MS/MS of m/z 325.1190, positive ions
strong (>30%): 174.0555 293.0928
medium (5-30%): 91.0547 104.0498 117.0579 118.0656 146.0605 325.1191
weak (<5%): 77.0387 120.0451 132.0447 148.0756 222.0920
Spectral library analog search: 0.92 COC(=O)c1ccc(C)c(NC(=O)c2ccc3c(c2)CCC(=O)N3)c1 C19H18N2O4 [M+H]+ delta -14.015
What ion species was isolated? [M+H]+
Mass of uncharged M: 324.1110
Empirical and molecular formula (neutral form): C18H16N2O4
Identify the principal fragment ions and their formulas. 293.0928 C17H13N2O3+, 174.0555 C10H8NO2+, 146.0605 C9H8NO+, 118.0656 C8H8N+, 91.0547 C7H7+
Ring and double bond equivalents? 12
Write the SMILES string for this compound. c1(NC(=O)c2ccc3c(c2)CCC(=O)N3)cccc(C(=O)OC)c1
Compound: methyl 3-(2-oxo-1,2,3,4-tetrahydroquinoline-6-amido)benzoate
MS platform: Bruker timsTOF Pro 2
Energy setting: stepped 20/40/60 eV
CCS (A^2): 184.9
